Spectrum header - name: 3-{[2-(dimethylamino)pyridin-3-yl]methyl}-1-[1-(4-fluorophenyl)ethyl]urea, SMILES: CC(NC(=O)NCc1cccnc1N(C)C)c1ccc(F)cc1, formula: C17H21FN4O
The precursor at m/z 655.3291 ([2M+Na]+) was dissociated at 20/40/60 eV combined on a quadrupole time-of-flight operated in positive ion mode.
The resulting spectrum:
strong (>30%): 339.1594
medium (5-30%): 174.1411 174.0999
weak (<5%): 200.0798
Collision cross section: 247.0
